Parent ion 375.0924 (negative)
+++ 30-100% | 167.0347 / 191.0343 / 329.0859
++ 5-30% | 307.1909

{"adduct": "[M+HCOO]-", "formula": "C14H18O9", "precursor_ion": "C15H19O11-", "class": "Organic oxygen compounds > Organooxygen compounds > Carbohydrates and carbohydrate conjugates", "name": "Phloracetophenone 4'-O-glucoside", "smiles": "CC(=O)c1c(O)cc(OC2OC(CO)C(O)C(O)C2O)cc1O", "reported_from": "Rhododendron ferrugineum, Bursera simaruba", "instrument": "Orbitrap ID-X", "collision_energy": "NCE 20"}
